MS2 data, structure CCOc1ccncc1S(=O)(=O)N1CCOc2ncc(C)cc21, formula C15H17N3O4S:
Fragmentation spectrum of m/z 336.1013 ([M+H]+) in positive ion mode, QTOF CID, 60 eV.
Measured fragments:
109.0525 100 C6H7NO+
80.0499 76 C5H6N+
149.0712 73 C8H9N2O+
94.0654 68 C6H8N+
123.0680 63 C7H9NO+
108.0447 46 C6H6NO+
122.0605 37 C7H8NO+
135.0552 12 C7H7N2O+
121.0763 8 C7H9N2+
93.0576 7 C6H7N+
92.0498 5 C6H6N+
78.0341 4 C5H4N+
107.0606 3 C6H7N2+
105.0571 2 C7H7N+
104.0496 2 C7H6N+
117.0454 2 C7H5N2+
CCS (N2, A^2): 172.0
